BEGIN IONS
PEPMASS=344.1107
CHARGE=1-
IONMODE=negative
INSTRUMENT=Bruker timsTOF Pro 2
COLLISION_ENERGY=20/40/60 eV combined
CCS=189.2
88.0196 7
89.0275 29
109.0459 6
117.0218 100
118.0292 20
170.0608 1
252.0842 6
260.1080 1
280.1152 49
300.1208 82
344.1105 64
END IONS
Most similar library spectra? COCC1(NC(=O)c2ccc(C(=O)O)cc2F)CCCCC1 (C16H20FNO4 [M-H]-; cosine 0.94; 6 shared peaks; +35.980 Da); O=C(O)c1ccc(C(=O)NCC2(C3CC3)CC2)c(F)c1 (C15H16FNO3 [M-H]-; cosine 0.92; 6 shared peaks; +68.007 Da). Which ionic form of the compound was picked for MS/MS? [M-H]-. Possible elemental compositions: C19H17F2NO3 (+0.9 ppm), C11H24NO9P (-2.6 ppm), C14H26ClF2NS2 (+4.8 ppm), C10H22F2N5O2PS (-5.8 ppm), C12H20N5O5P (-6.5 ppm); 67 CHNOPSFCl formulas within 10 ppm. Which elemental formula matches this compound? C19H17F2NO3. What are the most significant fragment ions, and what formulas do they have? 300.1208 C18H16F2NO-, 118.0292 C7H4NO-, 117.0218 C7H3NO-, 109.0459 C7H6F-. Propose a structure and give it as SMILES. O=C(O)c1ccc(C(=O)NC2(Cc3cccc(F)c3)CCC2)c(F)c1.
